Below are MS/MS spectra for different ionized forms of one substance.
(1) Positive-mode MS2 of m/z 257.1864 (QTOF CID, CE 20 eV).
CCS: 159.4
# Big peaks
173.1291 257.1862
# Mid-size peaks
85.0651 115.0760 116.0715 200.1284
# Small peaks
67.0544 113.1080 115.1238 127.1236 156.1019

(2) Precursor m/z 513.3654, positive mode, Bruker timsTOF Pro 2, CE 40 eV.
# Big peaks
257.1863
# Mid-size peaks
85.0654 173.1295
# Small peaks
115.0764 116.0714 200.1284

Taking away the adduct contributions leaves 256.1791 from 257.1864 as [M+H]+, 256.1791 from 513.3654 as [2M+H]+.
Write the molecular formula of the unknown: C13H24N2O3. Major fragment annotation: from the [M+H]+ precursor, 200.1284 C10H18NO3+, 173.1291 C8H17N2O2+, 116.0715 C5H10NO2+, 115.0760 C6H11O2+, 85.0651 C5H9O+. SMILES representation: CC1CN(C(=O)COCC2CCCO2)CC(C)N1. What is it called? 1-(3,5-dimethylpiperazin-1-yl)-2-[(oxolan-2-yl)methoxy]ethan-1-one.
